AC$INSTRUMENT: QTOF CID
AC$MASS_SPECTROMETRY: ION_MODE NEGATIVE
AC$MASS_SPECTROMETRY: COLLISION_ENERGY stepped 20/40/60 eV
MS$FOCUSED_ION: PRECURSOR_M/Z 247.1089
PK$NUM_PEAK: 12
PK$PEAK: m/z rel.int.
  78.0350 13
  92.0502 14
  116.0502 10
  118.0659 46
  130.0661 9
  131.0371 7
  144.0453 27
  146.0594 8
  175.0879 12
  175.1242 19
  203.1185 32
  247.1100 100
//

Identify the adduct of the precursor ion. [M-H]-
Write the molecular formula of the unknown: C13H16N2O3
Formula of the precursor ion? C13H15N2O3-
Label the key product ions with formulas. 203.1185 C12H15N2O-, 175.1242 C11H15N2-, 144.0453 C9H6NO-, 118.0659 C8H8N-, 92.0502 C6H6N-
Resolved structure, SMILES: CC(C(=O)O)N(C)C(=O)C1CC1c1cccnc1
Identity: 2-{N-methyl-1-[2-(pyridin-3-yl)cyclopropyl]formamido}propanoic acid
